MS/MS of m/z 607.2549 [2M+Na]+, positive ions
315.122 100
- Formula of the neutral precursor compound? C17H16N4O
- Precursor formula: C34H32N8NaO2+
- What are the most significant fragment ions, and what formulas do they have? 315.122 C17H16N4NaO+
- Instrument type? Bruker timsTOF Pro 2
- Which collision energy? 20/40/60 eV combined
- CCS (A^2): 291.8
